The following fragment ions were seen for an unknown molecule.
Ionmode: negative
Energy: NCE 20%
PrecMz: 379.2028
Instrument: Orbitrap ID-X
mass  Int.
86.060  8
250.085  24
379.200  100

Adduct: [M-H]-
Formula: C23H28N2O3
Smiles: c1(C(CNC(=O)C(C)C)c2c[nH]c3ccccc23)ccc(OCC)c(OC)c1
